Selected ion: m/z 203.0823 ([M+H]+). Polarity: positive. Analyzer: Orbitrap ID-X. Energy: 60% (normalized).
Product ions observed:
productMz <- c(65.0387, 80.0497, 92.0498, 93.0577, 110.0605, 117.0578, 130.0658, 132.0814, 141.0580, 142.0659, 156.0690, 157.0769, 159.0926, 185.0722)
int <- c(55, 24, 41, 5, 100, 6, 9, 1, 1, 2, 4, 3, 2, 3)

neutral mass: 202.0742
precursor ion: C11H11N2O2+
fragments: 110.0605 C6H8NO+; 92.0498 C6H6N+; 65.0387 C5H5+
formula: C11H10N2O2
rdbe: 8
groups: carboxylic acid, pyridine
smiles: O=C(O)c1cccn1Cc1ccccn1
